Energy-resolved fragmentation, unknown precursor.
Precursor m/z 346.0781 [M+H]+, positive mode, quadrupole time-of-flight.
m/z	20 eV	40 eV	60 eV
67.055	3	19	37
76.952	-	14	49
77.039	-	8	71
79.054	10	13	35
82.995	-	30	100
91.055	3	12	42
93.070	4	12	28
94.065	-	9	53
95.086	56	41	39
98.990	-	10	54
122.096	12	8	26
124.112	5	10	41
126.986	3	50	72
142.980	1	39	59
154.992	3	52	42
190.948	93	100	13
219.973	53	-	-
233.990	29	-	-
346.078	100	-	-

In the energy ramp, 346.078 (C14H20NO5S2+) starts as the base peak and 82.995 (C4H3S+) ends as it.
What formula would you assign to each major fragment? 233.990 C7H8NO4S2+; 219.973 C6H6NO4S2+; 190.948 C5H3O4S2+; 142.980 C5H3O3S+; 126.986 C5H3O2S+; 124.112 C8H14N+; 122.096 C8H12N+; 98.990 C4H3OS+. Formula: C14H19NO5S2. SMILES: COCC1(C2CCC2)CN(S(=O)(=O)c2csc(C(=O)O)c2)C1.
